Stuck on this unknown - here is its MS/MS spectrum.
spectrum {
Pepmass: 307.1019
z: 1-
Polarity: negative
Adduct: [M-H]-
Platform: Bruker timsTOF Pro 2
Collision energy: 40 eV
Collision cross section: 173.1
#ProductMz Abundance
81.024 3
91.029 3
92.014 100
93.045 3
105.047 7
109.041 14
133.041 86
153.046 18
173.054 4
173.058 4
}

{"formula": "C14H14F2N4O2", "smiles": "O=C(NCc1ccncc1)Nc1cccc(OCC(F)F)n1", "name": "3-[6-(2,2-difluoroethoxy)pyridin-2-yl]-1-[(pyridin-4-yl)methyl]urea"}
